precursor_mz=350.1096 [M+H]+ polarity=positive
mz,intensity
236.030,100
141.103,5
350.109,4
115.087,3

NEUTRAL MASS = 349.1016
CANDIDATE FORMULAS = C17H20ClN3OS (+2.2 ppm), C16H22Cl2FNO2 (+3.3 ppm), C18H18F2NO2P (-5.7 ppm); 85 CHNOPSFCl formulas within 10 ppm
FORMULA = C17H20ClN3OS
FRAGMENTS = 236.030 C12H11ClNS+, 141.103 C7H13N2O+, 115.087 C5H11N2O+
GROUPS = amide, secondary amine, benzene ring, pyrrolidine, thiazole, aryl chloride
SMILES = Cc1nc(-c2ccc(Cl)cc2)sc1C(C)NC(=O)C1CCNC1
INSTRUMENT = Bruker timsTOF Pro 2
COLLISION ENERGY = 20 eV
CCS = 196.2
